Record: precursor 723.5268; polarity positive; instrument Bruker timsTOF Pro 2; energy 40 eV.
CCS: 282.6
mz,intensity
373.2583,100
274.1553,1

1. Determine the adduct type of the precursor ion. [2M+Na]+
2. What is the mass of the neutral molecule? 350.2682
3. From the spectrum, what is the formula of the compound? C19H34N4O2
4. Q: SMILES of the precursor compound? CC1CCN(C(=O)NCC(NC(=O)N2CCC(C)CC2)C2CC2)CC1
5. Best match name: N-{1-cyclopropyl-2-[(4-methylpiperidine-1-carbonyl)amino]ethyl}-4-methylpiperidine-1-carboxamide
